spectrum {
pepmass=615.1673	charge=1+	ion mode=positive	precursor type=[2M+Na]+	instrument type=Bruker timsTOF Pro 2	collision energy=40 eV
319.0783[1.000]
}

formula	C13H11F3N4O
